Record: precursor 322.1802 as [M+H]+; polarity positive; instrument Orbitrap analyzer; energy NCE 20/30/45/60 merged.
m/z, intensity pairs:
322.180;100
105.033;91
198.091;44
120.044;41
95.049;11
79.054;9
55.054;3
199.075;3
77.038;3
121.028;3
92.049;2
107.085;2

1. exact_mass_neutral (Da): 321.1729
2. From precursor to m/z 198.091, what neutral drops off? C8H12O
3. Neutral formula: C21H23NO2
4. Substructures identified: amide; ketone; benzene ring
5. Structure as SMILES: O=C(CCC1CCCC1)Nc1ccc(C(=O)c2ccccc2)cc1
